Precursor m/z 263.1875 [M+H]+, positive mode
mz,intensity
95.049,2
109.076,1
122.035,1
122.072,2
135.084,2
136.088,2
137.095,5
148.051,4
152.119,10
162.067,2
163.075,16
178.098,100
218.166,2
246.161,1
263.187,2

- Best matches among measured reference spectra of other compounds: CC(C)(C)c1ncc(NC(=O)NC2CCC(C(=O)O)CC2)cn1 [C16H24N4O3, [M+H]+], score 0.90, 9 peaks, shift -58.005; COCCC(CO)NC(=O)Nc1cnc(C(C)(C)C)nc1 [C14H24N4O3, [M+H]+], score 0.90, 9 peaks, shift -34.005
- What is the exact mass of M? 262.1794
- Write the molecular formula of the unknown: C14H22N4O
- Exercise: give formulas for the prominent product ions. 163.075 C8H9N3O+, 152.119 C8H14N3+, 148.051 C7H6N3O+
- What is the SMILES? CC(C)(C)c1nccc(NC2CCCC2C(N)=O)n1
- Instrument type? Bruker timsTOF Pro 2
- Which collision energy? 40 eV
- Collision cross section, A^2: 166.8
